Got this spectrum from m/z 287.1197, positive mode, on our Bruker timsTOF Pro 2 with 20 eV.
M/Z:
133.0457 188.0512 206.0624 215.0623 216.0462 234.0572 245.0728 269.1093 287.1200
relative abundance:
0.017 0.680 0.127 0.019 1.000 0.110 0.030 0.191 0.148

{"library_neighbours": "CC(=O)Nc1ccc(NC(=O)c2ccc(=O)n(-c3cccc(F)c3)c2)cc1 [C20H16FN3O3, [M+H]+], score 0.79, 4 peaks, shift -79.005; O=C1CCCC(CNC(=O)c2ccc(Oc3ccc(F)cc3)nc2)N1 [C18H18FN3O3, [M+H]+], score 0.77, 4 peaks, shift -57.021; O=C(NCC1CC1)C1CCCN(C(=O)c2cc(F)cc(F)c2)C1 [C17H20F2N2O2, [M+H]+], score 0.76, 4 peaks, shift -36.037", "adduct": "[M+H]+", "formula": "C16H15FN2O2", "groups": "amide, benzene ring, pyridine, aryl fluoride", "smiles": "CC1CC1NC(=O)c1ccc(Oc2cccc(F)c2)cn1"}
